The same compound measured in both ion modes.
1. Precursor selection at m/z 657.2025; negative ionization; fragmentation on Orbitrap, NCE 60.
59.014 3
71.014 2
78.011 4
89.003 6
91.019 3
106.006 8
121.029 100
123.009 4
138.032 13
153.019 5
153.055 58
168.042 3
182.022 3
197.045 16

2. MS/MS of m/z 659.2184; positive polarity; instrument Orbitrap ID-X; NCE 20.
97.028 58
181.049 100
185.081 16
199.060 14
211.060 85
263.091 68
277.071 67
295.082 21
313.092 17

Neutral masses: 658.2098 from 657.2025 as [M-H]-, 658.2111 from 659.2184 as [M+H]+.
FORMULA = C29H38O17
FRAGMENTS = from the [M+H]+ precursor, 277.071 C14H13O6+, 263.091 C14H15O5+, 211.060 C10H11O5+, 181.049 C9H9O4+, 97.028 C5H5O2+
SMILES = COc1cc(C(=O)OCC2(O)COC(OCC3OC(Oc4c(OC)cc(CO)cc4OC)C(O)C(O)C3O)C2O)cc(OC)c1O
